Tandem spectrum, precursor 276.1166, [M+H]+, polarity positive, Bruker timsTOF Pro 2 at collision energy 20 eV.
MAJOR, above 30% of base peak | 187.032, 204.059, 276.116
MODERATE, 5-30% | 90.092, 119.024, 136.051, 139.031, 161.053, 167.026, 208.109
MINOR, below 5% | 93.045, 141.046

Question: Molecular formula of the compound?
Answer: C11H15F2N3O3
Question: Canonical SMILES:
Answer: OCC(C)(C)NC(=O)Nc1ccc(OC(F)F)nc1
